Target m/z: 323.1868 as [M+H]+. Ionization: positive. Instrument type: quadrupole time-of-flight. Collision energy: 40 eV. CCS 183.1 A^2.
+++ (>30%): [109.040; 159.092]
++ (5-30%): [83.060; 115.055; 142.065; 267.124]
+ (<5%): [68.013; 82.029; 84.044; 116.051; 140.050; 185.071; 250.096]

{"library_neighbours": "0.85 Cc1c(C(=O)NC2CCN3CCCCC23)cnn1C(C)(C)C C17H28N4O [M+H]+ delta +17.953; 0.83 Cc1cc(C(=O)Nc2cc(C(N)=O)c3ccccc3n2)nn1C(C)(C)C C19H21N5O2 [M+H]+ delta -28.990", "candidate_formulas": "C19H22N4O (+0.5 ppm), C18H26O5 (+4.7 ppm), C16H26N4OS (-10.0 ppm); 25 CHNOPSFCl formulas within 10 ppm", "formula": "C19H22N4O", "fragments": "267.124 C15H15N4O+, 159.092 C10H11N2+, 142.065 C10H8N+, 140.050 C10H6N+, 116.051 C8H6N+, 115.055 C9H7+, 109.040 C5H5N2O+, 83.060 C4H7N2+", "neutral_losses": "C4H8 (butene) to 267.124", "smiles": "C1CC1(NC(=O)c1cnn(C(C)(C)C)c1C)c1cccc(C#N)c1"}
